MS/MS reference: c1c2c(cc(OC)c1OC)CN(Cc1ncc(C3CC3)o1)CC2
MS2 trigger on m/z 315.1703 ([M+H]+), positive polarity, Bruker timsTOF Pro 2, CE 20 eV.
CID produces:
315.1713	59	C18H23N2O3+
286.1446	2	C17H20NO3+
206.1183	100	C12H16NO2+
192.1023	6	C11H14NO2+
179.1073	2	C11H15O2+
122.0606	44	C7H8NO+
